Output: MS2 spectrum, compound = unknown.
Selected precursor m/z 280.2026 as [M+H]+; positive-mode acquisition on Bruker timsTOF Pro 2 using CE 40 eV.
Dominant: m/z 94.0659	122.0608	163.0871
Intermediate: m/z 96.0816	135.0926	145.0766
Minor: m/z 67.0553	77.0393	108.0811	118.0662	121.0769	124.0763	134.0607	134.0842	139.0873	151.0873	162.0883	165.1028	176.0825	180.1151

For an [M+H]+ ion, the uncharged species has mass 280.2026 - 1.0073 = 279.1953 Da.
Searched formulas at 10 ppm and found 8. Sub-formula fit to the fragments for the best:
C8H25N9S -0.1 ppm, 5%
C15H25N3O2 +2.3 ppm, 96%
C10H26ClN7 +5.4 ppm, 52%
C8H22FN9O +7.8 ppm, 46%
Formula C15H25N3O2 matches the most product ion signal (+2.3 ppm, 5 rings plus double bonds).
Annotated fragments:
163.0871 C9H11N2O+, loss of C6H15NO
151.0873 C8H11N2O+, loss of C7H15NO
145.0766 C9H9N2+, loss of C6H17NO2
135.0926 C8H11N2+, loss of C7H15NO2
121.0769 C7H9N2+, loss of C8H17NO2
96.0816 C6H10N+, loss of C9H16N2O2
94.0659 C6H8N+, loss of C9H18N2O2
67.0553 C5H7+, loss of C10H19N3O2
Fragment-to-structure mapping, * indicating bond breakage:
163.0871 *C(=O)c1cnc(C)nc1C(C)C
135.0926 *c1cnc(C)nc1C(C)C
96.0816 *NCC(*)(C)C(C)C
67.0553 *C(*)(C)C(C)C
The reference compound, c1(C)ncc(C(=O)NCC(C)(O)C(C)C)c(C(C)C)n1, has the formula C15H25N3O2.
Stereochemistry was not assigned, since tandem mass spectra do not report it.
